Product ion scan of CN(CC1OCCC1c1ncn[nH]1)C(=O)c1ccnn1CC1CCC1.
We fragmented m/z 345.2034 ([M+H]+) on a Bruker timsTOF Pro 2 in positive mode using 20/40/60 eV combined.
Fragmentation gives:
peaks = [(345.2040, 100), (152.0821, 66), (95.0244, 49), (277.1411, 34), (122.0716, 23), (110.0717, 13), (163.0869, 13), (124.0873, 11), (97.0401, 7), (126.0668, 6), (108.0560, 6)]
